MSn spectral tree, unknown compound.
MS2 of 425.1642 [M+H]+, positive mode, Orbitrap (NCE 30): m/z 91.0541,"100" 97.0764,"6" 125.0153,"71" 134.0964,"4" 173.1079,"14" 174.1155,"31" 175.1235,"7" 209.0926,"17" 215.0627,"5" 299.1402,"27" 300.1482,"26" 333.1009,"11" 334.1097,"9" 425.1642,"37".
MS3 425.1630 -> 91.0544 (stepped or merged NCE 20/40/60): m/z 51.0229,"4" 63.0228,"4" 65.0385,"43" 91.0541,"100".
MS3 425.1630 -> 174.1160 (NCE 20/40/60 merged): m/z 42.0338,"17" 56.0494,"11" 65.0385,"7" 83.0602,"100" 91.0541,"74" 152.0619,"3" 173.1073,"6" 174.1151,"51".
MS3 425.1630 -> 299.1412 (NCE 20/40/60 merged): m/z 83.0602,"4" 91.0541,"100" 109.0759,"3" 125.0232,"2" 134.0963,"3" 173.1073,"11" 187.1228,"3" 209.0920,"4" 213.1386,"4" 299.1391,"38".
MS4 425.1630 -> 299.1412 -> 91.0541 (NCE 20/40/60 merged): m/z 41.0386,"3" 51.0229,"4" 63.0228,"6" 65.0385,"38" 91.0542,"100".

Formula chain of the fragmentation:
C24H26ClN2O3+ -(C17H19ClN2O3)-> C7H7+
C24H26ClN2O3+ -(C13H12ClO3)-> C11H14N2+
Give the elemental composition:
C24H25ClN2O3
Candidate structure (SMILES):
O=c1cc(CN2CCN(Cc3ccccc3)CC2)occ1OCc1cccc(Cl)c1
